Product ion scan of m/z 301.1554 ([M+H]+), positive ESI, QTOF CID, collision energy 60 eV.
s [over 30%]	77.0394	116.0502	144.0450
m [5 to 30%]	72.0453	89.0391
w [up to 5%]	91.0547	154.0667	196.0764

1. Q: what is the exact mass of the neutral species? 300.1474
2. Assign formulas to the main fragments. 144.0450 C9H6NO+, 116.0502 C8H6N+, 77.0394 C6H5+
3. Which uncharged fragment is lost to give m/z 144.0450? C8H15NO2
4. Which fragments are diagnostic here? 77.0394 = phenyl
5. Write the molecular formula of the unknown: C17H20N2O3
6. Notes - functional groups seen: amide, benzene ring, morpholine
7. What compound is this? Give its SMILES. CCC1(C)COCCN1C(=O)c1cc(-c2ccccc2)no1
